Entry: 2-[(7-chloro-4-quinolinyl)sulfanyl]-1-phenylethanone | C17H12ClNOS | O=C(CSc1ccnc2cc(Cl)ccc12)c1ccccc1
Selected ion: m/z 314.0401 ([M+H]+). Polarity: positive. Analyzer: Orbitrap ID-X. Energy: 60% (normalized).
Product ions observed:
M/Z: 91.054 95.049 105.034 135.026 151.018 163.018 177.034 194.990 195.998 207.998
relative abundance: 36 2 6 3 16 3 2 100 3 31
